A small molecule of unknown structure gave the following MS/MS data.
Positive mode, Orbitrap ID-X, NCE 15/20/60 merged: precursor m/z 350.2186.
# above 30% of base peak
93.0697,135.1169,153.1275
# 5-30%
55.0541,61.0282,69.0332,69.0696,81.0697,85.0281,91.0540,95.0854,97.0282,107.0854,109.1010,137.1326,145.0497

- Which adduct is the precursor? [M+NH4]+
- What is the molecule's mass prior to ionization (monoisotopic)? 332.1835
- Annotated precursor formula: C16H32NO7+
- Product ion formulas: 153.1275 C10H17O+; 145.0497 C6H9O4+; 135.1169 C10H15+; 107.0854 C8H11+; 93.0697 C7H9+; 85.0281 C4H5O2+; 69.0696 C5H9+; 55.0541 C4H7+
- Annotate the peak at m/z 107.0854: C8H11+
- The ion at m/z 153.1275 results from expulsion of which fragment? C6H15NO6
- Diagnostic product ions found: 69.0696 = prenyl cation
- Molecular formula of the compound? C16H28O7
- Determine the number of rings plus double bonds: 3
- Name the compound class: Terpene glycosides
- Structural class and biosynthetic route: Terpenoids; Monoterpenoids; Acyclic monoterpenoids
- Groups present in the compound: alcohol, glycoside, prenyl
- What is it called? Rosiridin
- Structure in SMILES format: CC(C)=CCC(O)C(C)=CCOC1OC(CO)C(O)C(O)C1O
